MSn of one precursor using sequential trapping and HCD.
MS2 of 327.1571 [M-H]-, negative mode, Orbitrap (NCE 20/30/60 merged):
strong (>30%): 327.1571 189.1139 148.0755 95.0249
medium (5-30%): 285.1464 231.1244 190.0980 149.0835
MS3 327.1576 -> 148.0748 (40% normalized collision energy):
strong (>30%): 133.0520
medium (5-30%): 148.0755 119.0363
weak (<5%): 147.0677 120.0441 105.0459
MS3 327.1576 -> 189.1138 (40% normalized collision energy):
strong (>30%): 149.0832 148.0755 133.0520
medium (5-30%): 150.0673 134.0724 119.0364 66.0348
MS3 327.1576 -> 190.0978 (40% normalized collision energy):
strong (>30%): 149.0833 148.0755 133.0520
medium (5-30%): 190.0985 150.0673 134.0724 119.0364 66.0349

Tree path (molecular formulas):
C16H19N6O2- -(C6H6N2O2)-> C10H13N4-
C16H19N6O2- -(C6H7N3O)-> C10H12N3O-
{"formula": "C16H20N6O2", "smiles": "CC(=O)N1CC(C(=O)Nc2cc(C(C)C)nn2-c2ncccn2)C1"}
